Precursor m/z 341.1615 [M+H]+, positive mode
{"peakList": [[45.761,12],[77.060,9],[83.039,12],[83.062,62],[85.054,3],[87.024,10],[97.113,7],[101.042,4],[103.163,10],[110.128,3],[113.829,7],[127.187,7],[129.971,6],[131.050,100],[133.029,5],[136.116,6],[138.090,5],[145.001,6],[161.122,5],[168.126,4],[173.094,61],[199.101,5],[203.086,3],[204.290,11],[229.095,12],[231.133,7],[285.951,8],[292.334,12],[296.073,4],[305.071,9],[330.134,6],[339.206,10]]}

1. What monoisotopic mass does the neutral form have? 340.1535
2. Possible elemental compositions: C10H22ClFN8O2 (+1.2 ppm), C18H20N4O3 (+2.0 ppm), C13H18F2N8O (-8.6 ppm); 50 CHNOPSFCl formulas within 10 ppm
3. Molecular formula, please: C18H20N4O3
4. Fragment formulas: 131.050 C9H7O+, 87.024 C7H3+, 83.062 C4H7N2+, 83.039 C4H5NO+
5. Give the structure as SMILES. c1ccc2oc(C(=O)N3CCN(C)C(c4nc(C)no4)C3)c(C)c2c1
6. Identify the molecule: 1-methyl-2-(3-methyl-1,2,4-oxadiazol-5-yl)-4-(3-methyl-1-benzofuran-2-carbonyl)piperazine
7. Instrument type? Bruker timsTOF Pro 2
8. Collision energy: stepped 20/40/60 eV
9. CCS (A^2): 262.2
